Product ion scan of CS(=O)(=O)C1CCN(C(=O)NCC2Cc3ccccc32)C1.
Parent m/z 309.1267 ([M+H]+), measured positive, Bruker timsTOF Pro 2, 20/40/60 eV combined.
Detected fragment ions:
n | m/z | int
:--- | :--- | :---
1 | 70.0658 | 0.11
2 | 81.0012 | 0.05
3 | 91.0547 | 0.08
4 | 96.0450 | 0.03
5 | 115.0546 | 0.15
6 | 117.0702 | 0.17
7 | 121.0319 | 0.04
8 | 133.0322 | 0.05
9 | 150.0586 | 1.00
10 | 176.0380 | 0.56
11 | 205.0644 | 0.05
12 | 309.1273 | 0.28
Collision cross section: 166.6
